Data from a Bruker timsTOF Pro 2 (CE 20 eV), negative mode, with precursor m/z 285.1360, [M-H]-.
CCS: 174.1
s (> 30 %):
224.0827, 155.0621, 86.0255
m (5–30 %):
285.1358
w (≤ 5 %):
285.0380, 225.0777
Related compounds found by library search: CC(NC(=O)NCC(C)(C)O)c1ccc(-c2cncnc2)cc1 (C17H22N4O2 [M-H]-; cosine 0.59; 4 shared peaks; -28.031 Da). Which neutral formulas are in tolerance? C15H18N4O2 (+1.1 ppm), C8H23FN6S2 (+8.1 ppm), C10H24FN2O4P (-8.7 ppm); 24 CHNOPSFCl formulas within 10 ppm. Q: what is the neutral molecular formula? C15H18N4O2. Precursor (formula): C15H17N4O2-. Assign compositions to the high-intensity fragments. 224.0827 C13H10N3O-, 155.0621 C10H7N2-, 86.0255 C3H4NO2-. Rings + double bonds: 9. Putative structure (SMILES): C(C)(NC(=O)NCCO)c1ccc(-c2cncnc2)cc1.
